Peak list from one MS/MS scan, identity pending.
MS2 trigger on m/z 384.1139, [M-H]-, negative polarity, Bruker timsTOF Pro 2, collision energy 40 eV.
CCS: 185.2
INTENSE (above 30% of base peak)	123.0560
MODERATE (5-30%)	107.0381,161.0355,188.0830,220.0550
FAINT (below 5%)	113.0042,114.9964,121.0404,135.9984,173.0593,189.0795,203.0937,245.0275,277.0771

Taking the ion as [M-H]-, the neutral mass is 384.1139 + 1.0073 = 385.1212 Da.
Elemental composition C18H19N5O3S (+0.8 ppm, RDBE 12), picked from 122 formulas within 10 ppm.
Taking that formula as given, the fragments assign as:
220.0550 C10H10N3OS-, loss of C8H8N2O2
188.0830 C10H10N3O-, loss of C8H8N2O2S
123.0560 C6H7N2O-, loss of C12H11N3O2S
121.0404 C6H5N2O-, loss of C12H13N3O2S
Output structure COc1ccc(-n2c(C)nnc2SCC(=O)NCc2ncccc2O)cc1, formula C18H19N5O3S.
